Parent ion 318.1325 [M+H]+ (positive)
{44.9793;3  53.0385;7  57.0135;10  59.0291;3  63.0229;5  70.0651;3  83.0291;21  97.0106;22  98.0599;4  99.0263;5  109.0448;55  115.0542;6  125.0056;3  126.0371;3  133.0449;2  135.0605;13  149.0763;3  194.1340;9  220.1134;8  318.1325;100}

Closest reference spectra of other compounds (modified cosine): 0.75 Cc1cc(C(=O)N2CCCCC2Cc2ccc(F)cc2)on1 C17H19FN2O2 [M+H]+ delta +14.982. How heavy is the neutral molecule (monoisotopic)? 317.1250. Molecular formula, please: C18H20FNOS. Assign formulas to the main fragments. 220.1134 C13H15FNO+, 194.1340 C12H17FN+, 135.0605 C9H8F+, 115.0542 C9H7+, 109.0448 C7H6F+, 99.0263 C5H7S+, 97.0106 C5H5S+, 53.0385 C4H5+. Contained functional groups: amide, benzene ring, thiophene, aryl fluoride. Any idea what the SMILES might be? O=C(Cc1cccs1)N1CCCCC(c2ccc(F)cc2)C1. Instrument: Orbitrap ID-X, MSn scans merged into one pseudo-MS2. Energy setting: merged NCE 20/40/45/60.
